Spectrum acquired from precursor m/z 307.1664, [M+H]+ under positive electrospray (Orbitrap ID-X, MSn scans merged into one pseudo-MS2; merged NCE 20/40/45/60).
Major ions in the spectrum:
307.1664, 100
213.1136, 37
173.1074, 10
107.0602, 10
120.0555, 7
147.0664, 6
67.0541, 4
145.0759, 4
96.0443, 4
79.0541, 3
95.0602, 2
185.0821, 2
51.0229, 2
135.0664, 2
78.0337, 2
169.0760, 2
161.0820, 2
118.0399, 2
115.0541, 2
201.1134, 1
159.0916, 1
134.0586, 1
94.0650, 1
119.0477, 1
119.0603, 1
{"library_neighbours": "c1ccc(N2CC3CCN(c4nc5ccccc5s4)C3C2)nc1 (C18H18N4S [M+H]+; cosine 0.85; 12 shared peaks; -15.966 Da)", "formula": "C17H18N6", "fragments": "213.1136 C12H13N4+; 173.1074 C11H13N2+; 147.0664 C7H7N4+; 145.0759 C9H9N2+; 120.0555 C6H6N3+; 107.0602 C6H7N2+; 67.0541 C5H7+", "smiles": "c1ccc(N2CC3CCN(c4ccc5nccn5n4)C3C2)nc1"}
